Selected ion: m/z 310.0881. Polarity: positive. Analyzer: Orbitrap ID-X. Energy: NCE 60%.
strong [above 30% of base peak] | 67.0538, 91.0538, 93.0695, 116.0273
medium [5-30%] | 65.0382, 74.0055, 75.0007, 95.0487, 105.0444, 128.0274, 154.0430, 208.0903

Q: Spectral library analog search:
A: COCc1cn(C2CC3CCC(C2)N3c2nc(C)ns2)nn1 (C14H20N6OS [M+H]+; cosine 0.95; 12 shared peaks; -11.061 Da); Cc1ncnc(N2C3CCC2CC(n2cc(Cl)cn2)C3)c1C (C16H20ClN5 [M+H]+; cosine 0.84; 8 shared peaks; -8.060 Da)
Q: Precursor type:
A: [M+H]+
Q: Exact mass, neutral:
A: 309.0815
Q: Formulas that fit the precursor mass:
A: C13H16ClN5S (-2.2 ppm), C8H13F2N7O2S (-3.6 ppm), C10H16F5NO2S (-4.4 ppm), C18H15NO2S (-4.9 ppm); 27 CHNOPSFCl formulas within 5 ppm
Q: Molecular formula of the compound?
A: C13H16ClN5S
Q: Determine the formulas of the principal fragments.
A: 208.0903 C10H14N3S+, 116.0273 C3H6N3S+, 93.0695 C7H9+, 91.0538 C7H7+, 67.0538 C5H7+
Q: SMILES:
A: Cc1nsc(N2C3CCC2CC(n2cc(Cl)cn2)C3)n1
